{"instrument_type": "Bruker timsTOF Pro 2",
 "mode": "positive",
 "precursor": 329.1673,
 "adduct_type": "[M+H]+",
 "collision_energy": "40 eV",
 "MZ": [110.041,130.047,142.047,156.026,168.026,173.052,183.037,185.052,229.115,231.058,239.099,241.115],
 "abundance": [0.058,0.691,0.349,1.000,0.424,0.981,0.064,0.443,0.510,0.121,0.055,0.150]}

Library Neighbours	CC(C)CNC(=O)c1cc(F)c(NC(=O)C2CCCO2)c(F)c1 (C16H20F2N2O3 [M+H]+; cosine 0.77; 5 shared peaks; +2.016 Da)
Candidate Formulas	C16H22F2N2O3 (+0.5 ppm), C21H25ClO (+1.9 ppm), C11H20N8O4 (-2.2 ppm); 42 CHNOPSFCl formulas within 10 ppm
Formula	C16H22F2N2O3
Fragments	229.115 C11H15F2N2O+; 185.052 C8H7F2N2O+; 173.052 C7H7F2N2O+; 156.026 C7H4F2NO+; 130.047 C6H6F2N+
Smiles	CC(C)CNC(=O)c1cc(F)c(NC(=O)COC(C)C)c(F)c1
